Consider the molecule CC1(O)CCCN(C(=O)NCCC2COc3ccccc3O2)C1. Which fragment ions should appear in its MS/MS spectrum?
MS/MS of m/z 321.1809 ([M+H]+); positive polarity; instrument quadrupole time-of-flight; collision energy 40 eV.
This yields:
98.0969 (100, C6H12N+), 124.0763 (21, C7H10NO+), 96.0446 (12, C5H6NO+), 96.0812 (8, C6H10N+), 81.0703 (7, C6H9+), 135.0444 (7, C8H7O2+), 106.0651 (3, C7H8N+), 70.0656 (3, C4H8N+), 121.0292 (2, C7H5O2+)
